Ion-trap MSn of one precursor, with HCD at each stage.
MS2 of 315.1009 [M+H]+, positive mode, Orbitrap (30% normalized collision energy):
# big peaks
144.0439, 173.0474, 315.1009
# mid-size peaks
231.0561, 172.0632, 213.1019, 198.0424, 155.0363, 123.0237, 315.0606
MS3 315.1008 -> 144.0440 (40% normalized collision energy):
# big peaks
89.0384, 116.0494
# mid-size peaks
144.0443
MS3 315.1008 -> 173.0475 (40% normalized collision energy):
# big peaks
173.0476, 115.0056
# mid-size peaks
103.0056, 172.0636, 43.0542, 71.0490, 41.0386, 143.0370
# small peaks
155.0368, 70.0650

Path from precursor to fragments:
C16H16ClN4O+ -(C7H10ClN3)-> C9H6NO+
- Provide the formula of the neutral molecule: C16H15ClN4O
- Inferred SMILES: O=C(c1cc2ccccc2[nH]1)N1CC(Cn2cc(Cl)cn2)C1
